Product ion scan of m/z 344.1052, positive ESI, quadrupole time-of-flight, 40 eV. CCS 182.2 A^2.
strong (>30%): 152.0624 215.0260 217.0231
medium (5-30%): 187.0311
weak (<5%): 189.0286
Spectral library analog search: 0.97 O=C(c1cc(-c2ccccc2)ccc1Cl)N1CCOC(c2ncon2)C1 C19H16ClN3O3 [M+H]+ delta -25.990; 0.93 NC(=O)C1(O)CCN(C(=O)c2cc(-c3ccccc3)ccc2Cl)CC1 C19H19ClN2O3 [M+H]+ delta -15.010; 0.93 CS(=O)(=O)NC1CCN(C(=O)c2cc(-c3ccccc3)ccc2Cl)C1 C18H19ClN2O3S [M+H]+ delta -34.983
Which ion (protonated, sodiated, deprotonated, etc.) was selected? [M+H]+
What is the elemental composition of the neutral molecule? C19H18ClNO3
Which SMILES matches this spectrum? O=C(O)C1CCN(C(=O)c2cc(-c3ccccc3)ccc2Cl)CC1
